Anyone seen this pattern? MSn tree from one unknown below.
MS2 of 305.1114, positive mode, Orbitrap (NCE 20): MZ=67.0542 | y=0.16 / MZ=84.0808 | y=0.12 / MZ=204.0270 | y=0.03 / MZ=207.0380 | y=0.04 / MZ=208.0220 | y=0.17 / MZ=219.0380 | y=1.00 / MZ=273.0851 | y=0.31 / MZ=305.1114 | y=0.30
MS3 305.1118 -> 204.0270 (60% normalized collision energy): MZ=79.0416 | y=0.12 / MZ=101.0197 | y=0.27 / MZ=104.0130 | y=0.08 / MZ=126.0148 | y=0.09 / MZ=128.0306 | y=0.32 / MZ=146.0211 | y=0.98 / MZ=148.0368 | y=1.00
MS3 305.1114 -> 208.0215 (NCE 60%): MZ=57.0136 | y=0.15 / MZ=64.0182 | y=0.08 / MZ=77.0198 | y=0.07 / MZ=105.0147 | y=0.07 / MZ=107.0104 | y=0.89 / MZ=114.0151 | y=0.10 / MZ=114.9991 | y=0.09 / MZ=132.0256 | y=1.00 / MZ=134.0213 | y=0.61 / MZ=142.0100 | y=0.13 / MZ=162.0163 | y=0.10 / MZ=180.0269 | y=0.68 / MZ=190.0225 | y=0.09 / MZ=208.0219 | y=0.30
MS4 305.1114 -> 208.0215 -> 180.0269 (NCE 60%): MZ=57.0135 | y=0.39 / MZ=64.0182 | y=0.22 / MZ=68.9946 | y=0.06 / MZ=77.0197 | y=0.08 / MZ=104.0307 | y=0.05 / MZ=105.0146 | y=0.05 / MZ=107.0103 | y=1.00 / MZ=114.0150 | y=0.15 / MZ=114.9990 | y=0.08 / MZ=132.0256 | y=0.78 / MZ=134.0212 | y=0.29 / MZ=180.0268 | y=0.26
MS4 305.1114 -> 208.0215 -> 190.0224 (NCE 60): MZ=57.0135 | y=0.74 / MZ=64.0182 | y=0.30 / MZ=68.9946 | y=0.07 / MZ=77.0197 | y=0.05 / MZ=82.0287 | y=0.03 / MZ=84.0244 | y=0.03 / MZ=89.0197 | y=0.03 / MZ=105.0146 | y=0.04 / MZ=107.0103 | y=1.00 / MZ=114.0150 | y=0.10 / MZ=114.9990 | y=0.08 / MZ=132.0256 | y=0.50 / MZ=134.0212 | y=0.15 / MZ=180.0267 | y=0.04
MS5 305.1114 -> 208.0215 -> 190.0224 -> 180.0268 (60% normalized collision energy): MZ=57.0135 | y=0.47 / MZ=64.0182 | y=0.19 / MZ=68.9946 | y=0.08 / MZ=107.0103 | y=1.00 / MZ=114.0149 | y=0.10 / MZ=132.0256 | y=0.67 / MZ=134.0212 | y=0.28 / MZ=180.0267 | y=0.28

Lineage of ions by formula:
C13H16F3N2O3+ -(C5H11NO)-> C8H5F3NO2+
1. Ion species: [M+H]+
2. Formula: C13H15F3N2O3
3. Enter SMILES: COC1CCN(C(=O)c2cc(C(F)(F)F)c[nH]c2=O)CC1
